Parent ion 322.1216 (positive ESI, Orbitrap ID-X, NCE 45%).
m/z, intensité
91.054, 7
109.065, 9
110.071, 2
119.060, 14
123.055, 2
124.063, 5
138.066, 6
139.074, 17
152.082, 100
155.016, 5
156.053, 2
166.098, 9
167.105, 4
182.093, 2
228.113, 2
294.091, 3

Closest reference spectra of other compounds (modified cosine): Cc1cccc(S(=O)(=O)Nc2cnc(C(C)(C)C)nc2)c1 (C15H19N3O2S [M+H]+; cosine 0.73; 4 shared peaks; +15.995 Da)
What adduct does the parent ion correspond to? [M+H]+
Possible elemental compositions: C13H21F2N3S2 (-0.5 ppm), C15H19N3O3S (-1.2 ppm), C9H22Cl2FN5O2 (+2.7 ppm), C8H22ClFN5O3P (+3.2 ppm), C11H22ClF2NO5 (-3.5 ppm); 28 CHNOPSFCl formulas within 5 ppm
What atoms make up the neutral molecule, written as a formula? C15H19N3O3S
Annotate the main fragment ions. 152.082 C7H10N3O+, 139.074 C6H9N3O+, 119.060 C7H7N2+
Top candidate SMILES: CCN(c1nc(C)cc(OC)n1)S(=O)(=O)c1ccc(C)cc1
